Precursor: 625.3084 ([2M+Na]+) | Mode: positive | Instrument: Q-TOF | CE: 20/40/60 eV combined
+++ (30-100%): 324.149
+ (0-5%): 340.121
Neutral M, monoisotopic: 301.1590. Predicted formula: C17H20FN3O. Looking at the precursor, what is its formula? C34H40F2N6NaO2+. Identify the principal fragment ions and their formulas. 324.149 C17H20FN3NaO+.
